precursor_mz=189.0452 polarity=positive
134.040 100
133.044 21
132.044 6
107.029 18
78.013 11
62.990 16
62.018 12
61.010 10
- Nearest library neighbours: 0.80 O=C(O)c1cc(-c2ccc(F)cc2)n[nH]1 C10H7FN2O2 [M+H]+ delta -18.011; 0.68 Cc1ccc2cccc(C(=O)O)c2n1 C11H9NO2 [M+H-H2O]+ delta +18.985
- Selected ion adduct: [M+H-H2O]+
- Molecular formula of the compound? C10H7FN2O2
- Formula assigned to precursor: C10H6FN2O+
- What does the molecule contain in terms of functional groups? carboxylic acid, benzene ring, pyrazole, aryl fluoride
- Write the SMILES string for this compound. O=C(O)c1cc(-c2ccccc2F)n[nH]1
- Instrument: Orbitrap ID-X
- Collision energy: NCE 45%
